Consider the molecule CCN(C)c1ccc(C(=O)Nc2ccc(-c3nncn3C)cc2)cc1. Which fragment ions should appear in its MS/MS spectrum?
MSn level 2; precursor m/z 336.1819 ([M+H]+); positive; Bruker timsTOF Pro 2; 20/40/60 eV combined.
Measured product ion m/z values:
{"mz": 77.0391, "i": 4}
{"mz": 79.0545, "i": 12}
{"mz": 105.0578, "i": 6}
{"mz": 106.0659, "i": 7}
{"mz": 118.0635, "i": 3}
{"mz": 119.0734, "i": 4}
{"mz": 132.0822, "i": 6}
{"mz": 134.0613, "i": 9}
{"mz": 134.0965, "i": 12}
{"mz": 162.0917, "i": 100}
{"mz": 175.0988, "i": 3}
{"mz": 176.0816, "i": 7}
{"mz": 176.0921, "i": 2}
{"mz": 201.0785, "i": 5}
{"mz": 336.1811, "i": 95}
CCS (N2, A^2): 193.8
